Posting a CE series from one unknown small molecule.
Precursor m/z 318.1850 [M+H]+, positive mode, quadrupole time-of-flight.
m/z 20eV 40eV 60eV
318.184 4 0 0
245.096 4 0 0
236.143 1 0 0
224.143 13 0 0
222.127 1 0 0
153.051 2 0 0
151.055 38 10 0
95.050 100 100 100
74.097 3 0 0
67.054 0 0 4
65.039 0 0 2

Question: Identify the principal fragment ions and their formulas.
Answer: 224.143 C8H22N3O2S+; 95.050 C6H7O+
Question: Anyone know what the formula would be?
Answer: C14H27N3O3S
Question: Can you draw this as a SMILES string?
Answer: CCN(CC)S(=O)(=O)N(CCN(C)C)Cc1ccc(C)o1
